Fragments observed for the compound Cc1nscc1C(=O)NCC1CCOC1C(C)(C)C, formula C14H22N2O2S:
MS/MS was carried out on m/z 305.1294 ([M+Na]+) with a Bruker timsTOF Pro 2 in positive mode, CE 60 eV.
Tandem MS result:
167.0943;100.0 = C9H13NO2+
216.0580;39.6
103.0295;27.4
139.0619;23.0
83.0614;21.9
